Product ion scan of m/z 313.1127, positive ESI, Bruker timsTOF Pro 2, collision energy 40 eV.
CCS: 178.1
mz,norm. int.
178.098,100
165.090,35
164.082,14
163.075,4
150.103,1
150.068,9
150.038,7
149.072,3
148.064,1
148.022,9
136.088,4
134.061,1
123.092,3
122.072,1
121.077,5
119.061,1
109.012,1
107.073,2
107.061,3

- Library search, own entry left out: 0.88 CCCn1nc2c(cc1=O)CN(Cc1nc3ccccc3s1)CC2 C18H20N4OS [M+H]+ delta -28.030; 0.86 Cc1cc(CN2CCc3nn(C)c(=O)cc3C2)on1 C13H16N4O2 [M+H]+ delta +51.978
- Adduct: [M+H]+
- Neutral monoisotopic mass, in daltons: 312.1045
- Which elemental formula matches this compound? C16H16N4OS
- Assign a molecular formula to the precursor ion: C16H17N4OS+
- MS2 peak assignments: 178.098 C9H12N3O+; 165.090 C8H11N3O+; 164.082 C8H10N3O+
- Which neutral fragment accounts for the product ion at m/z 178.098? C7H5NS
- Any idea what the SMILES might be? Cn1nc2c(cc1=O)CN(Cc1nc3ccccc3s1)CC2
